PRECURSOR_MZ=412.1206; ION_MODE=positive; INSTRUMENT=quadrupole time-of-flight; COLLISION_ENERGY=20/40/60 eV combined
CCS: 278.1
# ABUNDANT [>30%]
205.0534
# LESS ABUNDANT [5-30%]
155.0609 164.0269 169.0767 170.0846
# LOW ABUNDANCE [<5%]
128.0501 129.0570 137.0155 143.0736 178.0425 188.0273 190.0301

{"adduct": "[M+H]+", "formula": "C17H22ClN5O3S", "smiles": "Cn1ccc(C(NC(=O)N2CCC(S(N)(=O)=O)CC2)c2ccc(Cl)cc2)n1"}
